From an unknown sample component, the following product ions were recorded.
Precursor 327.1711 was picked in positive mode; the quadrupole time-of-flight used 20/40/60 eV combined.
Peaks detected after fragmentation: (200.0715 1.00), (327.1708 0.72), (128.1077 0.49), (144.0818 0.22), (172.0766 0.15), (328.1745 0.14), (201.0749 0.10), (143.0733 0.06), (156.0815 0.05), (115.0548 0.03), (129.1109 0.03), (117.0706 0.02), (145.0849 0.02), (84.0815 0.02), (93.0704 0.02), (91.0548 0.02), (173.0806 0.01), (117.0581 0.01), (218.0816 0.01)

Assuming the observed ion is [M+NH4]+, M is 327.1711 - 18.0338 = 309.1373 Da.
30 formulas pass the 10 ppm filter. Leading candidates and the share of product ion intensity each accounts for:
C10H21FN5O3P +2.2 ppm, 86%
C19H19NO3 +2.5 ppm, 87%
C10H24N5O2PS -5.0 ppm, 87%
Result: C19H19NO3 (+2.5 ppm, RDBE 11). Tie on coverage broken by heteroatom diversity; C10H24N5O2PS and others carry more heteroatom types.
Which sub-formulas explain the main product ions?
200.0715 C12H10NO2+, loss of C7H13NO
172.0766 C11H10NO+, loss of C8H13NO2
156.0815 C11H10N+, loss of C8H13NO3
144.0818 C10H10N+, loss of C9H13NO3
143.0733 C10H9N+, loss of C9H14NO3
115.0548 C9H7+, loss of C10H16N2O3
Fragmentation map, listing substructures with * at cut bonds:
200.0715 *NC(=O)CC1(C(*)=O)Cc2ccccc2C1
172.0766 *NC(=O)CC1(*)Cc2ccccc2C1
115.0548 *C1(*)Cc2ccccc2C1
Hit: 2-{[(3-methylphenyl)carbamoyl]methyl}-2,3-dihydro-1H-indene-2-carboxylic acid, C19H19NO3, OC(=O)C1(CC(=O)Nc2cccc(C)c2)Cc2ccccc2C1
